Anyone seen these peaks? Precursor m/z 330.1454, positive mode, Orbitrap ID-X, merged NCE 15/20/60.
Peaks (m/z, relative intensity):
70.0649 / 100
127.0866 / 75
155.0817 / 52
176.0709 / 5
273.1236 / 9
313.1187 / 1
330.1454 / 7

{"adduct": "[M+H]+", "formula": "C17H19N3O4", "smiles": "Cc1cc(=O)oc2cc(NC(=O)C3CCCN3C(=O)CN)ccc12"}
